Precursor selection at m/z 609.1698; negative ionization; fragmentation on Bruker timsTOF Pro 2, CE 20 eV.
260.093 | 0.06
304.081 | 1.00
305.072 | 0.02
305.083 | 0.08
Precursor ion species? [2M-H]-
Monoisotopic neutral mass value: 305.0875
What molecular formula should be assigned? C13H14F3NO4
Deduce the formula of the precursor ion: C26H27F6N2O8-
